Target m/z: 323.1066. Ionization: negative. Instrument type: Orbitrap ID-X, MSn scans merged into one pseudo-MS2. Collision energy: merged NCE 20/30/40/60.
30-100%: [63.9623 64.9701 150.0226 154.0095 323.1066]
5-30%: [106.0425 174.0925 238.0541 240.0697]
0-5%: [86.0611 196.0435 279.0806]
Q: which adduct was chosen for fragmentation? [M-H]-. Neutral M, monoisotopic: 324.1144. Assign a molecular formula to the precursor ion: C15H19N2O4S-. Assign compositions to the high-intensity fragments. 240.0697 C11H14NO3S-, 154.0095 C7H6O2S-, 150.0226 C4H8NO3S-, 64.9701 HO2S-, 63.9623 O2S-. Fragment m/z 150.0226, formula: C4H8NO3S-. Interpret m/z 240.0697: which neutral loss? C4H5NO. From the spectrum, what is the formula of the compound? C15H20N2O4S. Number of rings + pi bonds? 7. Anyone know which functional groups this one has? amide, sulfonamide, benzene ring, morpholine. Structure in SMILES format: Cc1ccc(S(=O)(=O)N2CCOCC2)cc1C(=O)NC1CC1.
